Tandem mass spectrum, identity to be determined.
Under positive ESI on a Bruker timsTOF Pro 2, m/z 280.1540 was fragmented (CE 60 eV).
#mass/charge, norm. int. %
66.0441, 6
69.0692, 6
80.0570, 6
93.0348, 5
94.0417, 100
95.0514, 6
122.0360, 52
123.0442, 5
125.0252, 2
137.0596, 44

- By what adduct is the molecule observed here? [M+H]+
- What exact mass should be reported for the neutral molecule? 279.1471
- Precursor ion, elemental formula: C15H22NO4+
- Fragmentation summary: 137.0596 C8H9O2+; 122.0360 C7H6O2+; 94.0417 C6H6O+
- What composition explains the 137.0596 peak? C8H9O2+
- what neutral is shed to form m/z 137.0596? C7H13NO2
- MolecularFormula: C15H21NO4
- Total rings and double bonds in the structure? 6
- Notes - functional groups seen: amide; phenol; methoxy; benzene ring
- Structure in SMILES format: C1CCCC1OCC(=O)NCc1ccc(O)c(OC)c1
- What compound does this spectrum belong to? 2-(cyclopentyloxy)-N-[(4-hydroxy-3-methoxyphenyl)methyl]acetamide
